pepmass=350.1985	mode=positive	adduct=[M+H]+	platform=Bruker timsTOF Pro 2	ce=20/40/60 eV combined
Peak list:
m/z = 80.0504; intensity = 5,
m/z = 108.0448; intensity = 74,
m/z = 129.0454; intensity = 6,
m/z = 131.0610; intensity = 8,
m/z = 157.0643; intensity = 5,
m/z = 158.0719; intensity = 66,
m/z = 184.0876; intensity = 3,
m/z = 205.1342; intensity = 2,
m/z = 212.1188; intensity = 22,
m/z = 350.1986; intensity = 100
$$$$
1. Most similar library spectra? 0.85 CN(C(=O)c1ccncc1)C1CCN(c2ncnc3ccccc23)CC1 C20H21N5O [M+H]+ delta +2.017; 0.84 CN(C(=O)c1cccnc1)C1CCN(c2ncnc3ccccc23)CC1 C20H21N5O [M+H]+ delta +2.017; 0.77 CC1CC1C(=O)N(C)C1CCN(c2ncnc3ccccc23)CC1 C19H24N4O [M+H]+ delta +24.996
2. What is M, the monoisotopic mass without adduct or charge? 349.1903
3. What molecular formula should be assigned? C20H23N5O
4. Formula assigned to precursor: C20H24N5O+
5. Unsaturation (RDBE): 12
6. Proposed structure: c1cc(C(=O)N(C)C2CCN(c3ncnc4ccccc34)CC2)n(C)c1
